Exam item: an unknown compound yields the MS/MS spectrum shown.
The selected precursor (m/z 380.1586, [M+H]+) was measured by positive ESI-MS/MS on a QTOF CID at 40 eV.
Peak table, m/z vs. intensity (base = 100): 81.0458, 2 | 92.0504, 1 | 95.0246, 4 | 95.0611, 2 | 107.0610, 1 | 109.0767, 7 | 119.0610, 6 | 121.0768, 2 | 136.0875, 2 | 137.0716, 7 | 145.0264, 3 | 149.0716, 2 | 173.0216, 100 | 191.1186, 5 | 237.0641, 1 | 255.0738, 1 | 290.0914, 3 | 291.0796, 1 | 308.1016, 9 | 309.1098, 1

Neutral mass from [M+H]+: 380.1586 - 1.0073 = 379.1513 Da.
Candidate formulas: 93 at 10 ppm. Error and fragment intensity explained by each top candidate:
C14H18FN9O3 -0.9 ppm, 99%
C14H26N3O7P +1.3 ppm, 99%
C19H20F3N3O2 +1.5 ppm, 97%
C17H17N9O2 +2.1 ppm, 99%
C13H22FN5O7 +2.6 ppm, 100%
Although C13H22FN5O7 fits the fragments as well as C19H20F3N3O2 does, the formula is C19H20F3N3O2 (+1.5 ppm, RDBE 10).
Identify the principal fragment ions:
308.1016 C15H13F3N3O+, loss of C4H8O
173.0216 C8H4F3O+, loss of C11H17N3O
The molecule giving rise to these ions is c1cc(C(=O)NC2CCOC2c2ccnn2CC2CC2)c(F)cc1C(F)F (C19H20F3N3O2).
